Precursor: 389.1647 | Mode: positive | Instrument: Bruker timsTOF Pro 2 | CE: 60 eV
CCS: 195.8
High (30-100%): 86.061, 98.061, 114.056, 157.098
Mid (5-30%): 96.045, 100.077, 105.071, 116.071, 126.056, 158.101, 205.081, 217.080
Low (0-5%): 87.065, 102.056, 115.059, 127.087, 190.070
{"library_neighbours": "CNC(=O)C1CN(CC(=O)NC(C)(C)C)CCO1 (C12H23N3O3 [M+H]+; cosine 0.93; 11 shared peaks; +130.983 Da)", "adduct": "[M+H]+", "formula": "C19H24N4O3S", "groups": "amide, tertiary amine, benzene ring, morpholine, thiazole", "smiles": "CNC(=O)C1CN(CC(=O)Nc2ncc(Cc3cccc(C)c3)s2)CCO1"}
